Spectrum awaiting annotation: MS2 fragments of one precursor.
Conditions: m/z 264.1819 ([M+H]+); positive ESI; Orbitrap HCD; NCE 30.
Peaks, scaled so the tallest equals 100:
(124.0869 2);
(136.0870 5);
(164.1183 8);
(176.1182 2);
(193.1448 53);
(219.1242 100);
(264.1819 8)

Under [M+H]+, neutral M equals 264.1819 - 1.0073 = 263.1746 Da.
Formula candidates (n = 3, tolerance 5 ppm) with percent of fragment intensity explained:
C13H21N5O +0.1 ppm, 100%
C13H29NS2 +1.8 ppm, 59%
C10H22FN5O2 -4.3 ppm, 59%
Annotation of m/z 193.1448 as C10H17N4+ requires C13H21N5O; C13H29NS2 cannot supply it.
C13H21N5O accounts for the largest share of fragment intensity and is selected (+0.1 ppm, RDBE 6).
Which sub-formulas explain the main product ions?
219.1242 C11H15N4O+, loss of dimethylamine or ethylamine (C2H7N)
193.1448 C10H17N4+, loss of C3H5NO
164.1183 C9H14N3+, loss of C4H8N2O
136.0870 C7H10N3+, loss of C6H12N2O
Fragment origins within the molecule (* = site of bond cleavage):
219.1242 *C(=O)N1CCCC(c2nnc3n2CCC3)C1
193.1448 *N1CCCC(c2nnc3n2CCC3)C1
Hence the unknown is CCNC(=O)N1CCCC(c2nnc3n2CCC3)C1, corresponding to C13H21N5O.
Stereochemistry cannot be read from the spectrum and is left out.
